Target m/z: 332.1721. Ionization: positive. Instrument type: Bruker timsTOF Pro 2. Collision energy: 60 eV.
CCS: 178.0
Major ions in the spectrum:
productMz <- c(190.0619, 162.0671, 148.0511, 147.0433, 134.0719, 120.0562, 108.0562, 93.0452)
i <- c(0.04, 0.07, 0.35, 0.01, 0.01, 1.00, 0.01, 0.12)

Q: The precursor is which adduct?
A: [M+H]+
Q: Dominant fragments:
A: 148.0511 C7H6N3O+; 120.0562 C6H6N3+; 93.0452 C5H5N2+
Q: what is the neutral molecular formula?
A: C16H21N5O3
Q: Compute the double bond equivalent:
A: 9
Q: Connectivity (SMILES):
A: c1(C(=O)N2CC(C(N)=O)CCC2C)nc(-c2cnn(C)c2)oc1C
